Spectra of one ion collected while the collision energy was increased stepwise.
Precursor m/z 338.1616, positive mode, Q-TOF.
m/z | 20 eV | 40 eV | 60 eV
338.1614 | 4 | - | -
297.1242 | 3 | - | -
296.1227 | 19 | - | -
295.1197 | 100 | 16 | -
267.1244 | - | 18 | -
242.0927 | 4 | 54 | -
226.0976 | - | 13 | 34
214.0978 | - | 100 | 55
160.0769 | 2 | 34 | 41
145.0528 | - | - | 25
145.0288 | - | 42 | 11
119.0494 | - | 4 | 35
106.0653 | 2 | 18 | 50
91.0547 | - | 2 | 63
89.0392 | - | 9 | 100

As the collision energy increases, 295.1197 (C16H15N4O2+) gives way to 89.0392 (C7H5+) as the dominant ion.
1. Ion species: [M+H]+
2. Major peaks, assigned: 295.1197 C16H15N4O2+; 267.1244 C15H15N4O+; 242.0927 C13H12N3O2+; 226.0976 C13H12N3O+; 214.0978 C12H12N3O+; 160.0769 C10H10NO+; 145.0528 C7H5N4+; 145.0288 C9H5O2+
3. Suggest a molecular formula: C18H19N5O2
4. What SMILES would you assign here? O=C1c2ccccc2C(C(=O)Nc2cc(C)n(CCC#N)n2)CN1C
